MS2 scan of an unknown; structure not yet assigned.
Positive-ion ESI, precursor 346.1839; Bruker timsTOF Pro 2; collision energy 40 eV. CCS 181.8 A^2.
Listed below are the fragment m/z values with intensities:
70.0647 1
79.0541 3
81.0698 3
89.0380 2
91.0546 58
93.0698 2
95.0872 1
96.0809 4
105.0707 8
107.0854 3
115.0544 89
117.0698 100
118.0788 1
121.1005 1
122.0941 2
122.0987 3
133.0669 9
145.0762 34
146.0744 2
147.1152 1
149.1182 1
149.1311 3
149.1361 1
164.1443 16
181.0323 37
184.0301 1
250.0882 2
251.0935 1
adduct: [M+H-H2O]+
formula: C20H29NO3S
smiles: C1CC1c1ccc(S(=O)(=O)N2CCCC2C2CC(C)CCC2O)cc1
